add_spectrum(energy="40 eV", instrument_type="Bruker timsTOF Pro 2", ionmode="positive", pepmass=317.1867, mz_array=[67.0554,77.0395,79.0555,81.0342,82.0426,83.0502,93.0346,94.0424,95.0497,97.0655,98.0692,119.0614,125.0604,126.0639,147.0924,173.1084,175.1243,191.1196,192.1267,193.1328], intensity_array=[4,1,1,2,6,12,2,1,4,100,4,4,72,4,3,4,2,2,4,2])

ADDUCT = [M+H]+
FORMULA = C18H24N2O3
SMILES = COCc1ccc(CNc2ccccc2N2CCC(O)CC2)o1
NAME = 1-[2-({[5-(methoxymethyl)furan-2-yl]methyl}amino)phenyl]piperidin-4-ol
